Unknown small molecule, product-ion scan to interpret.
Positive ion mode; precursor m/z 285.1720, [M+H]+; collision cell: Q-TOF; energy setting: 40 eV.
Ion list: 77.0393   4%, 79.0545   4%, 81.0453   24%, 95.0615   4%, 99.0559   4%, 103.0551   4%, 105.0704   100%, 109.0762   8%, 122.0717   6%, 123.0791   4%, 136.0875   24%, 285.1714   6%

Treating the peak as [M+H]+ leaves a neutral of 285.1720 - 1.0073 = 284.1647 Da.
Searched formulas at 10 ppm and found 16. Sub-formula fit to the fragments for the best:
C13H21FN4O2 -0.5 ppm, 100%
C16H20N4O +3.6 ppm, 100%
C13H24N4OS -8.3 ppm, 100%
C9H17FN10 +9.0 ppm, 98%
Coverage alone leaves C16H20N4O and C13H21FN4O2 tied. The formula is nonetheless C16H20N4O (+3.6 ppm, RDBE 9).
Key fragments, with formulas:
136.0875 C7H10N3+, loss of C9H11NO
122.0717 C6H8N3+, loss of C10H13NO
109.0762 C6H9N2+, loss of C10H12N2O
105.0704 C8H9+, loss of C8H12N4O
81.0453 C4H5N2+, loss of C12H16N2O
Substructure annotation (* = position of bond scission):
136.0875 *CN1CCn2cncc2C1
122.0717 *N1CCn2cncc2C1
109.0762 *CCn1cncc1C*
105.0704 *Cc1cccc(C)c1
All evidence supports C16H20N4O with the connectivity Cc1cccc(CNC(=O)CN2CCn3cncc3C2)c1.
